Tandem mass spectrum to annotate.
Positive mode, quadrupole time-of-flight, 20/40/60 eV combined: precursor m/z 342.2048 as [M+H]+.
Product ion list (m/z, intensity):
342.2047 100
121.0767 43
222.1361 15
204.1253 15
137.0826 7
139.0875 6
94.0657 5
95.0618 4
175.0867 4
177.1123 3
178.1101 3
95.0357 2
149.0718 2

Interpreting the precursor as [M+H]+ gives M = 342.2048 - 1.0073, i.e. 341.1975 Da.
Considering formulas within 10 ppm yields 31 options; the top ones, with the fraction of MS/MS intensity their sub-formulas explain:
C14H24FN7O2 -0.1 ppm, 100%
C15H28N5O2P -1.6 ppm, 100%
C17H23N7O +3.3 ppm, 100%
C14H27N7OS -6.6 ppm, 100%
C16H27N3O5 +7.2 ppm, 96%
Tie-break: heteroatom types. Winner C17H23N7O (+3.3 ppm, RDBE 10); runner-up C14H24FN7O2 needs more element kinds.
Major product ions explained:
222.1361 C10H16N5O+, loss of C7H8N2
204.1253 C10H14N5+, loss of C7H10N2O
139.0875 C7H11N2O+, loss of C10H13N5
121.0767 C7H9N2+, loss of C10H15N5O
95.0618 C5H7N2+, loss of C12H17N5O
94.0657 C6H8N+, loss of C11H16N6O
Annotated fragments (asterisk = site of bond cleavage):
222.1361 *OCCN(*)c1cc(CCC)nc2ncnn12
121.0767 *CC(*)Cn1cc(C)cn1
95.0618 *Cn1cc(C)cn1
Everything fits CCCc1cc(N2CCOC(Cn3cc(C)cn3)C2)n2ncnc2n1, a C17H23N7O molecule.
